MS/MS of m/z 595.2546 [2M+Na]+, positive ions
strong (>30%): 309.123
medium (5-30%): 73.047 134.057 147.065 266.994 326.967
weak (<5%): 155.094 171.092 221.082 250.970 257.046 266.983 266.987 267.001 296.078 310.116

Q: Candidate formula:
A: C16H18N2O3
Q: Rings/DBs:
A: 9
Q: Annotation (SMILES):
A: Cn1c(C(=O)N2CCCC(C(=O)O)C2)cc2ccccc21
Q: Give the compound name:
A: 1-(1-methyl-1H-indole-2-carbonyl)piperidine-3-carboxylic acid
Q: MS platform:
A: Bruker timsTOF Pro 2
Q: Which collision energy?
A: 60 eV
Q: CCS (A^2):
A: 231.6
